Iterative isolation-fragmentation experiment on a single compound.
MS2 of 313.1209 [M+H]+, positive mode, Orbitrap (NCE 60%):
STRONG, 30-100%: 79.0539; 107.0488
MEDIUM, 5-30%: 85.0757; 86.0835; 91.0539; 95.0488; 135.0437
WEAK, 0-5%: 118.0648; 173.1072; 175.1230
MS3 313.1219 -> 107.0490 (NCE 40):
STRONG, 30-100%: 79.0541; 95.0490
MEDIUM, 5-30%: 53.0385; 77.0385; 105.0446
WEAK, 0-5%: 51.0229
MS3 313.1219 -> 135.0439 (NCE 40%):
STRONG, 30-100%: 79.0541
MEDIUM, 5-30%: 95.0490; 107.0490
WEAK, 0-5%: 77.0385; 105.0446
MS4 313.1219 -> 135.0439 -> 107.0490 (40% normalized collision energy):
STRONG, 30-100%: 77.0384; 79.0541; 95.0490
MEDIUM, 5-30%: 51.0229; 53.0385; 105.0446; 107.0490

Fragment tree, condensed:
C14H21N2O4S+ -(C7H14N2O3S)-> C7H7O+
C14H21N2O4S+ -(C6H14N2O2S)-> C8H7O2+ -(CO)-> C7H7O+
FORMULA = C14H20N2O4S
SMILES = CCS(=O)(=O)N1CCN(C(C(=O)O)c2ccccc2)CC1
